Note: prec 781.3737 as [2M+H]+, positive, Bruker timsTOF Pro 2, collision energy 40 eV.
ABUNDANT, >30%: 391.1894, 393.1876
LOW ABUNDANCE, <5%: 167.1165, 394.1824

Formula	C20H27ClN4O2
Groups	amide; secondary amine; urea; benzene ring; piperidine; pyrrolidine; aryl chloride
Smiles	c1(Cl)ccc(C2CNCC2C(=O)NCCN2CC3CCCCN3C2=O)cc1
